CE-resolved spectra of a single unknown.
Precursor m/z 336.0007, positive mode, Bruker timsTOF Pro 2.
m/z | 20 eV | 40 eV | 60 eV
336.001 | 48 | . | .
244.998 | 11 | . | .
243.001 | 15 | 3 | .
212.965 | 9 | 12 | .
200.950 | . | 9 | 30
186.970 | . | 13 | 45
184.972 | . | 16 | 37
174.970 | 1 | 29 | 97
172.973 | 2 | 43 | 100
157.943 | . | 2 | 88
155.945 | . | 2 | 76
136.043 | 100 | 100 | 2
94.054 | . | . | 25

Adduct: [M+H]+
Fragments: 212.965 C7H6BrN2O+; 184.972 C6H6BrN2+; 155.945 C5H3BrN+; 136.043 C4H10NO2S+
Formula: C10H14BrN3O3S
Smiles: CCS(=O)(=O)N(C)CC(=O)Nc1ccc(Br)cn1
